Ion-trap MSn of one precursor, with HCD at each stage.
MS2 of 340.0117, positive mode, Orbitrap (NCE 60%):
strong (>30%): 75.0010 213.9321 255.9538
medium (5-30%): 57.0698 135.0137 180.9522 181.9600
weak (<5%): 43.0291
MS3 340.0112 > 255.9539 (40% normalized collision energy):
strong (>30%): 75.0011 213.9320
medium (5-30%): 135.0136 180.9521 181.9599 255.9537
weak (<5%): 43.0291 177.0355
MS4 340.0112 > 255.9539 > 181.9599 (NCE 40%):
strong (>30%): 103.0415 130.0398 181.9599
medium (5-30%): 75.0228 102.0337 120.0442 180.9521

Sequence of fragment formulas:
C13H15BrN3OS+ -(C5H8O)-> C8H7BrN3S+
1. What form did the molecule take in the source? [M+H]+
2. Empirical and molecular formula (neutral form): C13H14BrN3OS
3. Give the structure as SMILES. CC(C)CC(=O)Nc1nc(-c2ccc(Br)cc2)ns1
